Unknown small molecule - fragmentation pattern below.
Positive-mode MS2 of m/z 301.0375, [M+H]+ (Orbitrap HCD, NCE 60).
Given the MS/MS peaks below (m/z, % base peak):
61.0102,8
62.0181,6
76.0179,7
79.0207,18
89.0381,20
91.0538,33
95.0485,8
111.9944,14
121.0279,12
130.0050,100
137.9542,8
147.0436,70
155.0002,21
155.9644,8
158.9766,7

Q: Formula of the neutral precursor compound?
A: C15H9ClN2O3
Q: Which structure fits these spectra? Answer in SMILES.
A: O=C(Nc1ccc(Cl)cn1)c1cc(=O)c2ccccc2o1
